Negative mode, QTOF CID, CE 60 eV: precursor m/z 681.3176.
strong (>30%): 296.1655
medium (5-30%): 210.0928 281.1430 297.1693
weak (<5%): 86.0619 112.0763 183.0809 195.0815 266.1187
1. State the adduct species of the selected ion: [2M-H]-
2. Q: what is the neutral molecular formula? C20H23NO4
3. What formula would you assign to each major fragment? 296.1655 C19H22NO2-, 266.1187 C17H16NO2-, 210.0928 C14H12NO-
4. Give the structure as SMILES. COc1ccccc1-c1ccc(C(C)NC(=O)C(C)(C)C(=O)O)cc1
